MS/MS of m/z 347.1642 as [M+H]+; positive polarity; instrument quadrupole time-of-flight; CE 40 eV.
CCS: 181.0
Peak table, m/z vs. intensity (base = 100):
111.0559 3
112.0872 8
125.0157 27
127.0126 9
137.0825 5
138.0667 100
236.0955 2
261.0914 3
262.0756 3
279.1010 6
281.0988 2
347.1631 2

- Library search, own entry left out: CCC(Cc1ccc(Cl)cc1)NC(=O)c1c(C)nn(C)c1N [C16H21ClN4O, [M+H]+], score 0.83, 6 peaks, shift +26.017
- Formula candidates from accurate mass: C12H27FN2O6S (-1.3 ppm), C10H21F3N6O4 (-2.1 ppm), C18H23ClN4O (+2.6 ppm), C10H24F2N6O3S (-8.5 ppm); 65 CHNOPSFCl formulas within 10 ppm
- Predicted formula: C18H23ClN4O
- Looking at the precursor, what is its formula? C18H24ClN4O+
- Label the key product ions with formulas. 279.1010 C13H16ClN4O+; 262.0756 C13H13ClN3O+; 261.0914 C13H14ClN4+; 138.0667 C6H8N3O+; 137.0825 C6H9N4+; 125.0157 C7H6Cl+; 112.0872 C5H10N3+
- Proposed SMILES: Cc1nn(C)c(N)c1C(=O)N(Cc1ccccc1Cl)C1CCCC1
- Library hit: 5-amino-N-[(2-chlorophenyl)methyl]-N-cyclopentyl-1,3-dimethyl-1H-pyrazole-4-carboxamide
